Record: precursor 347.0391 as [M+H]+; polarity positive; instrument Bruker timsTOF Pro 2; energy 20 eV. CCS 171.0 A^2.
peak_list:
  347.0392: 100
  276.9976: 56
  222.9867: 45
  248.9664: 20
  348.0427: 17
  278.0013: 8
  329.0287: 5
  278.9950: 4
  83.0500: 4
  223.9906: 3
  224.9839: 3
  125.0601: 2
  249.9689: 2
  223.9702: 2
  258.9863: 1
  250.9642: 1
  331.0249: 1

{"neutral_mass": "346.0317", "formula": "C16H15BrN2O2", "rdbe": "10", "smiles": "O=C(Nc1nccc2cc(Br)ccc12)C1CC12CCOC2"}
